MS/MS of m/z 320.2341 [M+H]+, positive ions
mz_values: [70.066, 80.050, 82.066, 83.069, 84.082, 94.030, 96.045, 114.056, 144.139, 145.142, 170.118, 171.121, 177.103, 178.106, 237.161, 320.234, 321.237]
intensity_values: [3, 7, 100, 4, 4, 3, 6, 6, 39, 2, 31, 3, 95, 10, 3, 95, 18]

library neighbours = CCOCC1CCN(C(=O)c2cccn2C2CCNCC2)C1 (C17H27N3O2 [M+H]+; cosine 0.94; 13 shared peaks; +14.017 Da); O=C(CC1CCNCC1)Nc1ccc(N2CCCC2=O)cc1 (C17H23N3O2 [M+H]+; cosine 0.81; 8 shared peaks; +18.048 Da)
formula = C18H29N3O2
fragments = 177.103 C10H13N2O+; 170.118 C9H16NO2+; 144.139 C8H18NO+; 114.056 C5H8NO2+; 96.045 C5H6NO+; 84.082 C5H10N+; 82.066 C5H8N+; 80.050 C5H6N+
diagnostic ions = 84.082 = tetrahydropyridinium (piperidine type); 70.066 = pyrrolinium (proline/pyrrolidine immonium)
smiles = CC(C)COC1CCN(C(=O)c2cccn2C2CCNCC2)C1
instrument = Bruker timsTOF Pro 2
collision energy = stepped 20/40/60 eV
ccs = 180.0
